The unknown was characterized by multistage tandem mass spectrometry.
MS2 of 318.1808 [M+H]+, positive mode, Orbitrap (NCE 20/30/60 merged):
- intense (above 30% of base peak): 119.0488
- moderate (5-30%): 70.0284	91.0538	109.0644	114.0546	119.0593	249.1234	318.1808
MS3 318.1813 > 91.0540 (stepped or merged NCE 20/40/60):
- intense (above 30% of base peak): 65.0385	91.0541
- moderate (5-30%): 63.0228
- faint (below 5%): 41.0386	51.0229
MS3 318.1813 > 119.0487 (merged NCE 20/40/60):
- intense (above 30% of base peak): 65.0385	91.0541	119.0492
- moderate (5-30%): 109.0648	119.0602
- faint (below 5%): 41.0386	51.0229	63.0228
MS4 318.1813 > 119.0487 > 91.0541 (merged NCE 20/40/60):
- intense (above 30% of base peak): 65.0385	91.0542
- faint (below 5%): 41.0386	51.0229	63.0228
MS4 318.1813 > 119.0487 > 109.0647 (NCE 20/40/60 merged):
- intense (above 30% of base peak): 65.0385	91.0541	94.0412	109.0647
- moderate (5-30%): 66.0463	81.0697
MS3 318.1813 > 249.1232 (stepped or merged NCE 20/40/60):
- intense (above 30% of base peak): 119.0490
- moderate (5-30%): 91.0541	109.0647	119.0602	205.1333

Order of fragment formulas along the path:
C17H24N3O3+ -(C10H17N3O3)-> C7H7+
C17H24N3O3+ -(C9H17N3O2)-> C8H7O+ -(CO)-> C7H7+
{"formula": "C17H23N3O3", "smiles": "Cc1ccc(C(=O)N2CCN(C(=O)N3CCOCC3)CC2)cc1"}
